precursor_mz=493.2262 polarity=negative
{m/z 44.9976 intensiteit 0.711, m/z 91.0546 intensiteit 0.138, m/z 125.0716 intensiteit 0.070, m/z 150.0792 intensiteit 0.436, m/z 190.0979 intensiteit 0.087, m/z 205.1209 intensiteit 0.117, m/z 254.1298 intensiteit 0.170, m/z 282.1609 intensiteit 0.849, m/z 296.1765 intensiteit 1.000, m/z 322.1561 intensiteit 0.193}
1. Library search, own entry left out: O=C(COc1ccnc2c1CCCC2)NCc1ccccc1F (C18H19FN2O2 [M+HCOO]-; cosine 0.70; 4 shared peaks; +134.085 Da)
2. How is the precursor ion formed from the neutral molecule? [M+HCOO]-
3. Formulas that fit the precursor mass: C20H34ClF5N2O (0.0 ppm), C13H37ClN10OS2 (-0.4 ppm), C19H34F5N2O2P (+0.4 ppm), C26H29FN4O2 (+1.2 ppm), C12H34FN10O3PS (+5.0 ppm); 74 CHNOPSFCl formulas within 5 ppm
4. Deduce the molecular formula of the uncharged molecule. C26H29FN4O2
5. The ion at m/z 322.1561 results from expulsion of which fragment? C8H10FNO2
6. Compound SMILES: C(NC(=O)Cn1c(C(C)C)nc2c(c1=O)CCN(Cc1ccccc1)C2)c1ccc(F)cc1
7. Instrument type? Orbitrap ID-X
8. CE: NCE 60
